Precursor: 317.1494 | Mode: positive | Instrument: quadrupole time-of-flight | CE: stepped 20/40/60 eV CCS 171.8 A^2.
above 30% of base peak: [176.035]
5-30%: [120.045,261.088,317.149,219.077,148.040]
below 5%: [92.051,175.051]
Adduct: [M+H]+
Formula: C17H20N2O4
Smiles: c1cc(C(=O)N2CCOCC2CC2CC2)c2oc(=O)n(C)c2c1
